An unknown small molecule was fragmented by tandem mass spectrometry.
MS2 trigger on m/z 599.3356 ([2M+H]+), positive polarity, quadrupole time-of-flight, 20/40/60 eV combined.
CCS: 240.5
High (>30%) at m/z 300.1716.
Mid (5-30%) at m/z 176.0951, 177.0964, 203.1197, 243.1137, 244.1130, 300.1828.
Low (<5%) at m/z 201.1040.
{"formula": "C17H21N3O2", "name": "7-[(1-cyclopropyl-2-oxopyrrolidin-3-yl)amino]-2,3,4,5-tetrahydro-1H-1-benzazepin-2-one", "smiles": "O=C1CCCc2cc(NC3CCN(C4CC4)C3=O)ccc2N1"}
